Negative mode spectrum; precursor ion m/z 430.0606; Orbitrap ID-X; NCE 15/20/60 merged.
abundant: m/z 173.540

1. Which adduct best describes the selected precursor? [M+Cl]-
2. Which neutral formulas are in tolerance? C17H19Cl2N5O2 (-1.0 ppm), C16H23Cl2NO6 (+2.4 ppm), C14H18N7O3PS (-4.4 ppm); 87 CHNOPSFCl formulas within 5 ppm
3. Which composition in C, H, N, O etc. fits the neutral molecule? C17H19Cl2N5O2
